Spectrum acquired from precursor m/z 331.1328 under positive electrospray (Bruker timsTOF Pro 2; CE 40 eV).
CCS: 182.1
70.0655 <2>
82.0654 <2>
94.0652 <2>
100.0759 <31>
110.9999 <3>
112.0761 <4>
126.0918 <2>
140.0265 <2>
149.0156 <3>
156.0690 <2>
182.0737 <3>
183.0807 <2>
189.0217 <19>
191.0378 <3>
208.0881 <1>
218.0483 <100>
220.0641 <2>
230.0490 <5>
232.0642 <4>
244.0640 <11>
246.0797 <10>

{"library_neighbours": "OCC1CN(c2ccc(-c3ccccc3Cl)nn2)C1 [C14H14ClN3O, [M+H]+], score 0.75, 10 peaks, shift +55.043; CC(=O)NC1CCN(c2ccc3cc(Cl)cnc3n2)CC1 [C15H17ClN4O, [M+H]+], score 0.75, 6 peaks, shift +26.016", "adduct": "[M+H]+", "formula": "C17H19ClN4O", "fragments": "218.0483 C11H9ClN3+; 189.0217 C10H6ClN2+; 100.0759 C5H10NO+", "smiles": "OC1CCN(C2CN(c3ccc(-c4ccccc4Cl)nn3)C2)C1", "name": "(3R)-1-{1-[6-(2-chlorophenyl)pyridazin-3-yl]azetidin-3-yl}pyrrolidin-3-ol"}
